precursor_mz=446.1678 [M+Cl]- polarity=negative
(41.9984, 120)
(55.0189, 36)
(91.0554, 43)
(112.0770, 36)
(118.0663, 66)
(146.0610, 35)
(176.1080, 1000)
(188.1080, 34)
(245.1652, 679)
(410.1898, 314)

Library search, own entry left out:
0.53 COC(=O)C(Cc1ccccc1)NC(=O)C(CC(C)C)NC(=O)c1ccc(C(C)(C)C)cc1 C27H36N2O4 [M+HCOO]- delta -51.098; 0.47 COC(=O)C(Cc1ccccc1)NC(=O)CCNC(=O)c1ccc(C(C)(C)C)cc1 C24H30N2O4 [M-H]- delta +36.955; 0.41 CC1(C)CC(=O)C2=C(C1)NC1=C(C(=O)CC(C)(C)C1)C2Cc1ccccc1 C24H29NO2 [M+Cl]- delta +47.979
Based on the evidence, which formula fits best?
C23H29N3O2S
Major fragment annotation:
410.1898 C23H28N3O2S-, 245.1652 C15H21N2O-, 176.1080 C11H14NO-
Which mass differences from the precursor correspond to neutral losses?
ClH (hydrogen chloride) to 410.1898
Motif-indicating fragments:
41.9984 = cyanate
Can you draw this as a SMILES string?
CSc1cccc(NC(=O)N2CCCC(C)(C(=O)NCc3ccc(C)cc3)C2)c1
Compound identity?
3-METHYL-N3-[(4-METHYLPHENYL)METHYL]-N1-[3-(METHYLSULFANYL)PHENYL]PIPERIDINE-1,3-DICARBOXAMIDE
Which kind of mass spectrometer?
Orbitrap ID-X, MSn scans merged into one pseudo-MS2
Collision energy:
stepped or merged NCE 20/30/40/60
